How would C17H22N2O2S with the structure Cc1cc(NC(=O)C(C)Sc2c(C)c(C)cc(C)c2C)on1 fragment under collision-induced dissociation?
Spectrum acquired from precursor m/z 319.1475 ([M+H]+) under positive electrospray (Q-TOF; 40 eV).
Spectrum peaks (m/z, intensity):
n,mass,abundance [%],Ion
1,82.0289,26,C4H4NO+
2,99.0556,100,C4H7N2O+
3,133.1014,21,C10H13+
4,134.1093,39,C10H14+
5,147.1173,28,
6,165.0735,19,C10H13S+
7,178.0812,20,C11H14S+
8,193.1054,35,C12H17S+
